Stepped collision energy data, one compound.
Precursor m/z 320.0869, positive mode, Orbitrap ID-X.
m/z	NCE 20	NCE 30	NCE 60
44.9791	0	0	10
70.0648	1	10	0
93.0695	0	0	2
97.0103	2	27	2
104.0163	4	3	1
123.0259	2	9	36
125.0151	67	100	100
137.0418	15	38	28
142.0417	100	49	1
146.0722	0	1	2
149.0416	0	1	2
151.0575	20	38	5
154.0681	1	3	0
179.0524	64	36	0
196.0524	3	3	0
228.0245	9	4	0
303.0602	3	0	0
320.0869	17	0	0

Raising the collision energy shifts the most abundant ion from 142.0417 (C7H9ClN+) to 125.0151 (C7H6Cl+).
adduct: [M+H]+
fragments: 179.0524 C10H11OS+; 151.0575 C9H11S+; 142.0417 C7H9ClN+; 137.0418 C8H9S+; 125.0151 C7H6Cl+; 123.0259 C7H7S+
formula: C17H18ClNOS
name: N-(2-chlorobenzyl)-3-[(4-methylphenyl)sulfanyl]propanamide
smiles: Cc1ccc(SCCC(=O)NCc2ccccc2Cl)cc1
